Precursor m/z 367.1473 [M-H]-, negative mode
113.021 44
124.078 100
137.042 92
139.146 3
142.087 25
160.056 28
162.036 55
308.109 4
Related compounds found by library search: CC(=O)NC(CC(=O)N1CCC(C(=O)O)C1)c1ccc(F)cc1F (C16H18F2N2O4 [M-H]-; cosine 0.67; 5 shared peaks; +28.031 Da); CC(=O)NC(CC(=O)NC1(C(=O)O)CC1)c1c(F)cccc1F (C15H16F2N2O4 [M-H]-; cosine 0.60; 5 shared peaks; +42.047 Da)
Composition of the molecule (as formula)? C18H22F2N2O4
Write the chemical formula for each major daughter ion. 162.036 C9H5FNO-; 160.056 C10H7FN-; 113.021 C6H3F2-
Hydrogen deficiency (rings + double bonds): 8
Q: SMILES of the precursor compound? CC(=O)NC(CC(=O)NC1CCC(C(=O)O)CC1)c1ccc(F)cc1F
Which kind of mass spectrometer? Bruker timsTOF Pro 2
Energy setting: 60 eV
CCS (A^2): 192.9
